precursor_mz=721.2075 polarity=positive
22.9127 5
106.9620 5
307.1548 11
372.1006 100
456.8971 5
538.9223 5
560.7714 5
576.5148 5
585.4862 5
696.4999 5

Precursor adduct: [2M+Na]+. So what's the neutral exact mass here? 349.1096. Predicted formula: C16H19N3O4S. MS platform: Bruker timsTOF Pro 2. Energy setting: 60 eV. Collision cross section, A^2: 245.7.
